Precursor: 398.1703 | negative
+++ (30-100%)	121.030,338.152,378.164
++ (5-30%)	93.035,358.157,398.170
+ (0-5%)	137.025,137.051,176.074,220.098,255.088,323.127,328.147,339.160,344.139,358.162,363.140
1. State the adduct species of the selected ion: [M-H]-
2. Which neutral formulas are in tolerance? C16H25F4N3O4 (-1.4 ppm), C19H24F3N3O3 (+1.5 ppm), C18H32Cl2FNO3 (+8.1 ppm), C18H32ClF2NO2S (-8.7 ppm); 91 CHNOPSFCl formulas within 10 ppm
3. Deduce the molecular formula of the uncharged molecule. C19H24F3N3O3
4. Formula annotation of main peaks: 378.164 C19H22F2N3O3-, 363.140 C18H19F2N3O3-, 358.157 C19H21FN3O3-, 338.152 C19H20N3O3-, 328.147 C18H19FN3O2-, 121.030 C7H5O2-
5. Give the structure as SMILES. COc1ccc(CN2CCOCC2c2c(C)nn(CC(F)(F)F)c2C)cc1O
6. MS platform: Bruker timsTOF Pro 2
7. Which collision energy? 20/40/60 eV combined
8. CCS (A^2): 185.6
